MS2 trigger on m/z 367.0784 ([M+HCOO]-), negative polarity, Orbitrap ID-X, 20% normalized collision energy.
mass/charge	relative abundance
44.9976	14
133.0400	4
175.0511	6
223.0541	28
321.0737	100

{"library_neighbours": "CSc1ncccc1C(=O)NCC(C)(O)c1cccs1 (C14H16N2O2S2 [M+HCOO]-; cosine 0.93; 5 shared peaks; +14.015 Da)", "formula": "C15H18N2O2S2", "precursor_ion": "C16H19N2O4S2-", "fragments": "321.0737 C15H17N2O2S2-, 223.0541 C10H11N2O2S-, 175.0511 C9H7N2O2-, 133.0400 C7H5N2O-", "neutral_losses": "CH2O2 (formic acid from the adduct) to 321.0737", "rdbe": "8", "groups": "amide, alcohol, thioether, pyridine, thiophene", "smiles": "CSc1ncccc1C(=O)NCC(C)(O)Cc1ccsc1"}
